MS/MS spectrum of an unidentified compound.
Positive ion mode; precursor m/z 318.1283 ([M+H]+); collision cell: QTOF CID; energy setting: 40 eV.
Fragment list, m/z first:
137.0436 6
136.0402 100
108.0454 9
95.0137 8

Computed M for [M+H]+: 318.1283 - 1.0073 = 317.1210
Mass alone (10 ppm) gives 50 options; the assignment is C16H19N3O2S, error +3.9 ppm, RDBE 9.
Assigned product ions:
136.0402 C7H6NO2+, loss of C9H14N2S
108.0454 C6H6NO+, loss of C10H14N2OS
Fragment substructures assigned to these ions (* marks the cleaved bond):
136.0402 *C(=O)c1ccc(OC)nc1
108.0454 *c1ccc(OC)nc1
It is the C16H19N3O2S compound drawn as COc1ccc(C(=O)N2CCCCC2c2nc(C)cs2)cn1.
